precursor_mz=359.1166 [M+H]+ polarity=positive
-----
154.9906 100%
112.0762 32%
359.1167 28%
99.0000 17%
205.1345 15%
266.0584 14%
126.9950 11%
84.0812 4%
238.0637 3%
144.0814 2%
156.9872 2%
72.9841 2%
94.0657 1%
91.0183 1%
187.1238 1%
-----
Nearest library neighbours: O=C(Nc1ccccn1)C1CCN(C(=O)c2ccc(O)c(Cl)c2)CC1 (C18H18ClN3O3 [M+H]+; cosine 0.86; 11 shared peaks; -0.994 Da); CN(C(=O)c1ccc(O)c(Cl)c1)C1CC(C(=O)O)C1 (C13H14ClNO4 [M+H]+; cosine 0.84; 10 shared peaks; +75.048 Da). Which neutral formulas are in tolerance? C19H19ClN2O3 (+2.5 ppm), C25H14N2O (-3.6 ppm), C13H21ClF2N2O5 (-3.9 ppm), C13H20F2O9 (+5.0 ppm), C14H25ClFO5P (-5.3 ppm); 105 CHNOPSFCl formulas within 10 ppm. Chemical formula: C19H19ClN2O3. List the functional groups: amide, phenol, benzene ring, piperidine, aryl chloride. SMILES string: O=C(Nc1ccccc1)C1CCN(C(=O)c2ccc(O)c(Cl)c2)CC1. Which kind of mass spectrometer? Bruker timsTOF Pro 2. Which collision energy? stepped 20/40/60 eV. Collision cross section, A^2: 187.6.
